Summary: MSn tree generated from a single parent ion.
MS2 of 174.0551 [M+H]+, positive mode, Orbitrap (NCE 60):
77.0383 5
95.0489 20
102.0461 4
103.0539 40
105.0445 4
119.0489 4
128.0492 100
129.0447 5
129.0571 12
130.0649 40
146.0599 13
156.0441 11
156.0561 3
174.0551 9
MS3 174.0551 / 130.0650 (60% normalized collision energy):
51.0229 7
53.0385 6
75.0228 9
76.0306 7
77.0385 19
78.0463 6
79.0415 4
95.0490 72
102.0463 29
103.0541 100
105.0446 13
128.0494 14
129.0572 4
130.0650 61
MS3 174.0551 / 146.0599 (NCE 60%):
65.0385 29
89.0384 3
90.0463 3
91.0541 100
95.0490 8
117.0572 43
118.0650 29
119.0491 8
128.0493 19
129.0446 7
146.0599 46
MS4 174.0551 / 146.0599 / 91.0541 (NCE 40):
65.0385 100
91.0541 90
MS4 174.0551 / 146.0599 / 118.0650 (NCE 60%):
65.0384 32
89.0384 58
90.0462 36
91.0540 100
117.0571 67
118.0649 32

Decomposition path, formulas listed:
C10H8NO2+, minus CO2 gives C9H8N+
C10H8NO2+, minus CO gives C9H8NO+, minus C2HNO gives C7H7+
C10H8NO2+, minus CO gives C9H8NO+, minus CO gives C8H8N+
FORMULA: C10H7NO2
SMILES: O=C(O)c1cccc2ccncc12
NAME: Isoquinoline-8-carboxylic acid
